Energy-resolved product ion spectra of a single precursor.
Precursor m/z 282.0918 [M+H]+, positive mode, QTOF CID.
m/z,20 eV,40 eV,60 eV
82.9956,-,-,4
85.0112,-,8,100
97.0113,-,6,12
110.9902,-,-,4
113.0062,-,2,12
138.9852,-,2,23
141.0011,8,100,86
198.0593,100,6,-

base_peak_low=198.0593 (C9H12NO2S+); base_peak_high=85.0112 (C4H5S+)
Q: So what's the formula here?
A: C12H15N3O3S
Q: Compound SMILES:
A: Cc1noc(C(C)N(C)Cc2ccsc2C(=O)O)n1
